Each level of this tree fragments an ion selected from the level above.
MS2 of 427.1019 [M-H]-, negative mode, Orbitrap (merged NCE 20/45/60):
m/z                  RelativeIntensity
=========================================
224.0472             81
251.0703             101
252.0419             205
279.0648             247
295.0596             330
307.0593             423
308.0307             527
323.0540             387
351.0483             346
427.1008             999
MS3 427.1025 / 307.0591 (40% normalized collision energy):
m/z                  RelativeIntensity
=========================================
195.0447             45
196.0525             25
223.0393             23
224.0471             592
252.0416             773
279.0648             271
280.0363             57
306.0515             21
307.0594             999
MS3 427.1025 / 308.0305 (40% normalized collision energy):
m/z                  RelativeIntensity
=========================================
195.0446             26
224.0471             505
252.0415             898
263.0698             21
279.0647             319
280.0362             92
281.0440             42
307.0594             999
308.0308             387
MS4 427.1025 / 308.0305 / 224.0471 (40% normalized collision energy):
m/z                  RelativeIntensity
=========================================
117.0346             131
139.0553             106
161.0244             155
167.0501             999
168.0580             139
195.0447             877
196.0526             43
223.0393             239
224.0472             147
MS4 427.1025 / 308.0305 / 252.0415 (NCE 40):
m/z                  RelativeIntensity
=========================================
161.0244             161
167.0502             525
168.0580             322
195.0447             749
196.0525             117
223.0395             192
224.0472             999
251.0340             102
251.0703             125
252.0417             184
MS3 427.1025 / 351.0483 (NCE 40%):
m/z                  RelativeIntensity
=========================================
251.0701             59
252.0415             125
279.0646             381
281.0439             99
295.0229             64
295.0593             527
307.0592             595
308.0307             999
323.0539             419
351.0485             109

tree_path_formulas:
C22H19O9-, minus C4H8O4 gives C18H11O5-
C22H19O9-, minus C5H11O3 gives C17H8O6-, minus C3O3 gives C14H8O3-
C22H19O9-, minus C5H11O3 gives C17H8O6-, minus C2O2 gives C15H8O4-
C22H19O9-, minus C3H8O2 gives C19H11O7-
Best-fit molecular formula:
C22H20O9
Assign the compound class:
Organoheterocyclic compounds > Benzopyrans > 1-benzopyrans
Canonical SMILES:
CC(C)(O)CC(O)c1ccc(O)c2c(=O)c3c(O)c4c(cc3oc12)OC1OC=CC41O
